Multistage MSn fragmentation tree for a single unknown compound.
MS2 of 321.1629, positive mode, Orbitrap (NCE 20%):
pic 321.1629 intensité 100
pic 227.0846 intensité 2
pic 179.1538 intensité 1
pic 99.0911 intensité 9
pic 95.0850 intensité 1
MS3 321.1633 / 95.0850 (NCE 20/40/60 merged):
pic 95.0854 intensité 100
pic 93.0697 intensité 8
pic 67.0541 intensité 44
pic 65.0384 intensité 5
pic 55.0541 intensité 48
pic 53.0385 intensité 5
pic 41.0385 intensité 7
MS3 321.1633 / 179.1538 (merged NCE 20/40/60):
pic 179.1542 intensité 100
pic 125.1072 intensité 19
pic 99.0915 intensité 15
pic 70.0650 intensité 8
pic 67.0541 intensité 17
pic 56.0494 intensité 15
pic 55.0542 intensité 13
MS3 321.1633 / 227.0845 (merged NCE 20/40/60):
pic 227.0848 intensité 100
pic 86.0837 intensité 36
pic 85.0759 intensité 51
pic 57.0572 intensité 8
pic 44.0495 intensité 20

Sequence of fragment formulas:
C17H25N2O2S+, minus C10H14N2O2S gives C7H11+
C17H25N2O2S+, minus C6H6O2S gives C11H19N2+
C17H25N2O2S+, minus C7H10 gives C10H15N2O2S+
adduct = [M+H]+
formula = C17H24N2O2S
smiles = O=S(=O)(c1ccccc1)N1CCN(CC2CC=CCC2)CC1
